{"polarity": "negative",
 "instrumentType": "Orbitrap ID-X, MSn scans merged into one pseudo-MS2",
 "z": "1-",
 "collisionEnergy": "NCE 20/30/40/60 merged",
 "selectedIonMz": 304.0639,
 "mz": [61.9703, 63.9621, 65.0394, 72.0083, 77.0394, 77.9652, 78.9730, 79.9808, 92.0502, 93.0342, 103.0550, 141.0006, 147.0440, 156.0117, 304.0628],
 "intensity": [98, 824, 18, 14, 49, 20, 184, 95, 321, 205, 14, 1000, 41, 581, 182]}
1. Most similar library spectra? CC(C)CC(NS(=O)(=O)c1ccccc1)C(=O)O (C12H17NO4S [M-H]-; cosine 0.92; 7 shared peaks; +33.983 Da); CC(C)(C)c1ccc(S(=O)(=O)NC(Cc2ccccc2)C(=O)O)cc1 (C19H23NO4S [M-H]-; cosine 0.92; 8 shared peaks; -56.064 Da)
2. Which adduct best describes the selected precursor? [M-H]-
3. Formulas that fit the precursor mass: C6H14F3N7S2 (+2.5 ppm), C15H15NO4S (-3.3 ppm), C19H7N5 (+3.4 ppm), C9H14F3NO7 (-3.5 ppm); 27 CHNOPSFCl formulas within 5 ppm
4. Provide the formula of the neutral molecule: C15H15NO4S
5. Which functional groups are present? carboxylic acid; sulfonamide; benzene ring
6. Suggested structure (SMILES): O=C(O)C(Cc1ccccc1)NS(=O)(=O)c1ccccc1
